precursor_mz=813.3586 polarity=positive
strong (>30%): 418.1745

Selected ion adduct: [2M+Na]+
Mass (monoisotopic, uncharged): 395.1845
Composition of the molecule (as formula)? C22H25N3O4
State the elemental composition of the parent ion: C44H50N6NaO8+
MS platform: Bruker timsTOF Pro 2
Which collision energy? 60 eV
CCS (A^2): 286.9
